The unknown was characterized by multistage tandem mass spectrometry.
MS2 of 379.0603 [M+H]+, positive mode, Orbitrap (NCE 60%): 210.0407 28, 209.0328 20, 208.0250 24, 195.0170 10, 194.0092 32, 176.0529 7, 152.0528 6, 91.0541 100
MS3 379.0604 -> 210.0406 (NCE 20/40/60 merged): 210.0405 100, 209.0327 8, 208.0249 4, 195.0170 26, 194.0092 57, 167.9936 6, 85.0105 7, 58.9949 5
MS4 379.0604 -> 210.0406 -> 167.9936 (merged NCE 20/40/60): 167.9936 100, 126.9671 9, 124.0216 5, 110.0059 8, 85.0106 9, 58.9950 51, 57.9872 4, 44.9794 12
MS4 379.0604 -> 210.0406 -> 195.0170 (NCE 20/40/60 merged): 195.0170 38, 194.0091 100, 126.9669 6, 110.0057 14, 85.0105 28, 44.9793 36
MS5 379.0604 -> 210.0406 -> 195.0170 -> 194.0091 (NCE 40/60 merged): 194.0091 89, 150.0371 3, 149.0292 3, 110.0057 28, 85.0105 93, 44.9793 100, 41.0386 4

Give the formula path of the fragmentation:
C17H19N2O2S3+ -(C7H7NO2S)-> C10H12NS2+ -(C3H6)-> C7H6NS2+
C17H19N2O2S3+ -(C7H7NO2S)-> C10H12NS2+ -(CH3)-> C9H9NS2+ -(H)-> C9H8NS2+
{"formula": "C17H18N2O2S3", "name": "N-BENZYL-4-[4-(PROPAN-2-YL)-1,3-THIAZOL-2-YL]THIOPHENE-2-SULFONAMIDE", "smiles": "c1cccc(CNS(=O)(=O)c2cc(-c3nc(C(C)C)cs3)cs2)c1"}
